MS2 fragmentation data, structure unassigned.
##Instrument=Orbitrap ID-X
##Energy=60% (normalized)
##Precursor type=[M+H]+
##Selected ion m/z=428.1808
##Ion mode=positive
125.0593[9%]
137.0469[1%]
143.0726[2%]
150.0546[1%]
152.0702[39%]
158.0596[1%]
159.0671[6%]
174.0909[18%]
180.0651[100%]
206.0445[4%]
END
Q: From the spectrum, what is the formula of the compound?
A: C22H25N3O6
Q: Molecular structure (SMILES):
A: COC(=O)c1cc(OC)c(OC)cc1NC(=O)NCCc1c[nH]c2ccc(OC)cc12
